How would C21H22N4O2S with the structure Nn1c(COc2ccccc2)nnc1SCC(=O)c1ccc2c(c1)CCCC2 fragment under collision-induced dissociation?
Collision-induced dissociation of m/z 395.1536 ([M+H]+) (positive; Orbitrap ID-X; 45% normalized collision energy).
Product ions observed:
301.111	358 "C15H17N4OS+",
174.104	486 "C12H14O+",
172.088	226 "C12H12O+",
159.080	471 "C11H11O+",
157.065	126 "C11H9O+",
145.101	392 "C11H13+",
144.093	524 "C11H12+",
143.085	240 "C11H11+",
131.038	999 "C3H7N4S+",
129.070	167 "C10H9+",
128.027	115 "C4H6N3S+"
